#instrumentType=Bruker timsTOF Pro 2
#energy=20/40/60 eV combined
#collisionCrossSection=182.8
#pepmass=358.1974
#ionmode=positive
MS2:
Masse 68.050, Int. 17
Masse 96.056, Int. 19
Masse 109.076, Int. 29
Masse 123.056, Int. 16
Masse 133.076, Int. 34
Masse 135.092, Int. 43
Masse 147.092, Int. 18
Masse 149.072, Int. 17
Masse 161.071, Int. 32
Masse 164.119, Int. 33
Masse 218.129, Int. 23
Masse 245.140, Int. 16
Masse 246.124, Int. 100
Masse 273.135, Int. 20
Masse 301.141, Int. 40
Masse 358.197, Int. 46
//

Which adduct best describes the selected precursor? [M+H]+. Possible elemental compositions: C14H27ClF3N5 (-1.6 ppm), C19H32ClNOS (+2.3 ppm), C17H23N7O2 (-3.4 ppm), C19H29ClFNO2 (+8.5 ppm); 42 CHNOPSFCl formulas within 10 ppm. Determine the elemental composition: C17H23N7O2. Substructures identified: amide; lactam; pyrazole. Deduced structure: C1C(=O)N(C2CC2)C(c2cnn(C)c2C)C1C(=O)NCc1cnnn1C.
